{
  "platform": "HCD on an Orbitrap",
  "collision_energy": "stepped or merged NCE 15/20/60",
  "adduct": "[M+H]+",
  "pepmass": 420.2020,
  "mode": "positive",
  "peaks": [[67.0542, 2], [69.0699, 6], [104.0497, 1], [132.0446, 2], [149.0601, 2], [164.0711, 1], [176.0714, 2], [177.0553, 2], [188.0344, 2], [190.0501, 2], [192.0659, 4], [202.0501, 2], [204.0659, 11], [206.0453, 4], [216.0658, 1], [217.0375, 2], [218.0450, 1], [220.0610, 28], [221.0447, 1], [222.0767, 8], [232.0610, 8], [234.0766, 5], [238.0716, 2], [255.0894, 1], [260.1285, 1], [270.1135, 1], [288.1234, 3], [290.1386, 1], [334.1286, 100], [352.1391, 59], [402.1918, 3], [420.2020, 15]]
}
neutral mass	419.1944
precursor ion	C22H30NO7+
fragments	352.1391 C17H22NO7+, 334.1286 C17H20NO6+, 234.0766 C12H12NO4+, 232.0610 C12H10NO4+, 222.0767 C11H12NO4+, 220.0610 C11H10NO4+, 204.0659 C11H10NO3+, 69.0699 C5H9+
neutral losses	C5H8 (isoprene (C5H8)) to 352.1391
diagnostic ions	69.0699 = prenyl cation
formula	C22H29NO7
rdbe	9
class	Amino acids, peptides, and analogues
groups	carboxylic acid, lactam, methoxy, benzene ring, prenyl
smiles	CCC(C)C(C(=O)O)N1Cc2c(OCC=C(C)C)c(C)c(OC)c(C(=O)O)c2C1=O
